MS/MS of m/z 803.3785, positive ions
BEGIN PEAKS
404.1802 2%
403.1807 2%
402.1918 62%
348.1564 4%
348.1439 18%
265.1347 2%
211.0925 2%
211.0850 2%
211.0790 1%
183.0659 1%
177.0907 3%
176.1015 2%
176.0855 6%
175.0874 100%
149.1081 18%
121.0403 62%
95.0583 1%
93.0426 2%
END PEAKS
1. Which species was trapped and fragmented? [2M+H]+
2. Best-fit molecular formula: C23H23N5O2
3. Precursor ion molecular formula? C46H47N10O4+
4. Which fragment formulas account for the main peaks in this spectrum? 402.1918 C23H24N5O2+, 348.1439 C19H18N5O2+, 175.0874 C10H11N2O+, 149.1081 C9H13N2+, 121.0403 C6H5N2O+
5. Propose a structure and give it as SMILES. O=C(NCc1cccc(NC(=O)c2ccncc2)c1)c1ccc(NCC2CC2)nc1
6. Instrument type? Bruker timsTOF Pro 2
7. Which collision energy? 60 eV
8. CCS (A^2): 285.9
